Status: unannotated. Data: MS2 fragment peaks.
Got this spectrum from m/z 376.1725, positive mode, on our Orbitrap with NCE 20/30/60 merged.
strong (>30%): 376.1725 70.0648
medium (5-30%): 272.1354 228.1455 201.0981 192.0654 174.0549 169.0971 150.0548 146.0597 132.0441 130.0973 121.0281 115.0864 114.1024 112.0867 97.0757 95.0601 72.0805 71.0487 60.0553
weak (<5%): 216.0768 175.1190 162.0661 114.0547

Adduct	[M+H]+
Formula	C16H21N7O4
Smiles	NC(N)=NCCCC(NC(=O)CCn1nnc2ccccc2c1=O)C(=O)O
